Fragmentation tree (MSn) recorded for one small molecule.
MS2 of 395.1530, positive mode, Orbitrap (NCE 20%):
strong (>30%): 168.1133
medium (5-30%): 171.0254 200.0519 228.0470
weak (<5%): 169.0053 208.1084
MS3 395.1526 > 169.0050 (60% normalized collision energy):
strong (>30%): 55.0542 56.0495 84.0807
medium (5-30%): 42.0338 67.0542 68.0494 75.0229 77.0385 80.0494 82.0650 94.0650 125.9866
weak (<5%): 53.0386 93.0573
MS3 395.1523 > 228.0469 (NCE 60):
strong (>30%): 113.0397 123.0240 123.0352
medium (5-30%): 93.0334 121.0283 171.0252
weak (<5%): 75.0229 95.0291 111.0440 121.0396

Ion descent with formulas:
C18H21F2N4O4+ -(C8H13N3O)-> C10H8F2NO3+
Adduct	[M+H]+
Formula	C18H20F2N4O4
Smiles	Cc1noc(C2CCN(C(=O)CNC(=O)c3ccccc3OC(F)F)CC2)n1
